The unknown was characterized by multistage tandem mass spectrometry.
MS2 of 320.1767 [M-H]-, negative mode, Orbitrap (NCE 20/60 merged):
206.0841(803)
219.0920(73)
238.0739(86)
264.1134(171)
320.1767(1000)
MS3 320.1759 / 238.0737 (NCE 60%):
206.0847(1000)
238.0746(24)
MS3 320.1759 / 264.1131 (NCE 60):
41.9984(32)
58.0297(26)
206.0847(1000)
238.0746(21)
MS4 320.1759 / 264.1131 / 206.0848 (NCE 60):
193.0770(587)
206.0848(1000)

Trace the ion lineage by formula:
C20H22N3O-, minus C4H8 gives C16H14N3O-, minus C2H4NO gives C14H10N2-
Formula	C20H23N3O
Smiles	CC(C)(C)NC(=O)CCc1ccc2nc(-c3ccccc3)[nH]c2c1
